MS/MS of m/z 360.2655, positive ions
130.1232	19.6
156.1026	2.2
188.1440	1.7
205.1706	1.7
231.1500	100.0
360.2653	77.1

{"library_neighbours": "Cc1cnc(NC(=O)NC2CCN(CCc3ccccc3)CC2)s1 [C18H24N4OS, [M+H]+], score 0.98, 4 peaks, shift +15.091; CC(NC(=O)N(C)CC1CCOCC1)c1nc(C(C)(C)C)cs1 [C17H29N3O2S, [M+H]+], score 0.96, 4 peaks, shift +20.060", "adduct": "[M+H]+", "neutral_mass": "359.2573", "candidate_formulas": "C18H34FN3O3 (-0.5 ppm), C14H33N9S (+0.7 ppm), C20H38ClNO2 (-2.5 ppm), C21H33N3O2 (+2.6 ppm), C11H31F2N9O2 (+3.7 ppm); 14 CHNOPSFCl formulas within 10 ppm", "formula": "C21H33N3O2", "fragments": "231.1500 C14H19N2O+; 130.1232 C7H16NO+", "smiles": "CCC1(CO)CCCN1C(=O)NCC1CCN(Cc2ccccc2)CC1", "instrument": "Bruker timsTOF Pro 2", "collision_energy": "20 eV", "ccs": "187.5"}
